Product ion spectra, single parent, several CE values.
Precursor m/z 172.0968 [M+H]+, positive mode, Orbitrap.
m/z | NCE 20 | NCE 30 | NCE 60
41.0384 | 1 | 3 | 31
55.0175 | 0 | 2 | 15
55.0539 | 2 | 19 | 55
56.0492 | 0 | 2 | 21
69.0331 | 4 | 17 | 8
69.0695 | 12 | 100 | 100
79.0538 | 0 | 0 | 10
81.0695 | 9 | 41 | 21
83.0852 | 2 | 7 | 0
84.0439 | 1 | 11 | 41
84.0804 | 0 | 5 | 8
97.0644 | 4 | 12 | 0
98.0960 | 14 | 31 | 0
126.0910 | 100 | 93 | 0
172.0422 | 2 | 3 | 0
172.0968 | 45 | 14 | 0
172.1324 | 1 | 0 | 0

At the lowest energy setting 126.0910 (C7H12NO+) is the base peak; at the highest, 69.0695 (C5H9+) is.
Formula: C8H13NO3
Smiles: CC(C)C1(C(=O)O)CNC(=O)C1
